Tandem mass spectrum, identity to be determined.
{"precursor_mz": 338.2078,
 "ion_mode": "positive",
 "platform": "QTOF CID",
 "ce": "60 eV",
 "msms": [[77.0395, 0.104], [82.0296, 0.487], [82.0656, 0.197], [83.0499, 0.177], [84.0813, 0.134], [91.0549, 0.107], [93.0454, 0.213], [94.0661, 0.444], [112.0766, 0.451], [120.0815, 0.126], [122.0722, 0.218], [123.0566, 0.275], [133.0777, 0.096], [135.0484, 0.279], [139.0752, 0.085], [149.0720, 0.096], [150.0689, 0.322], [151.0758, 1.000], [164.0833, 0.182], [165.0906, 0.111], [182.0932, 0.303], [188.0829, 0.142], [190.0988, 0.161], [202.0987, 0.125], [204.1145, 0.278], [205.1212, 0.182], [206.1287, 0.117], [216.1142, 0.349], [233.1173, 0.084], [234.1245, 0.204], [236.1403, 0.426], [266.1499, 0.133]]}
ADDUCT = [M+H]+
FORMULA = C17H27N3O4
SMILES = CCOC1CC(O)C12CCN(c1cc(OC)nc(COC)n1)CC2
NAME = 3-ethoxy-7-[6-methoxy-2-(methoxymethyl)pyrimidin-4-yl]-7-azaspiro[3.5]nonan-1-ol
